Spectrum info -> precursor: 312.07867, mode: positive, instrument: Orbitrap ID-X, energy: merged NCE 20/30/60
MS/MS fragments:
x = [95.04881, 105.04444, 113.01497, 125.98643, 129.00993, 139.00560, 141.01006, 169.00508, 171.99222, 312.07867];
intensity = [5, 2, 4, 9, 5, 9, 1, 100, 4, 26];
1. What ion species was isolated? [M+H]+
2. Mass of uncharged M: 311.0713
3. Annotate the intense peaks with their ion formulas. 169.00508 C8H6ClO2+; 129.00993 C6H6ClO+; 125.98643 C6H3ClO+; 113.01497 C6H6Cl+
4. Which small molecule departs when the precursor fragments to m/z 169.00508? C10H9N
5. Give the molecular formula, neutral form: C18H14ClNO2
6. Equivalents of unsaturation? 12
7. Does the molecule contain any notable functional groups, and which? amide, methoxy, benzene ring, aryl chloride
8. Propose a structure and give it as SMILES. COc1ccc(Cl)cc1C(=O)Nc1ccc2ccccc2c1
